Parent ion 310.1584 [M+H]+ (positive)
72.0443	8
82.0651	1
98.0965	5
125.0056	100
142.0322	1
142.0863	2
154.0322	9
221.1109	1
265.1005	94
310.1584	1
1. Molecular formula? C15H23N3O2S
2. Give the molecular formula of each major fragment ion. 265.1005 C13H17N2O2S+; 154.0322 C7H8NOS+; 125.0056 C6H5OS+
3. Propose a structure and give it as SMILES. Cc1csc(C(=O)NCC2CCN(C(=O)N(C)C)CC2)c1
4. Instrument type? Orbitrap ID-X
5. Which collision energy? NCE 30
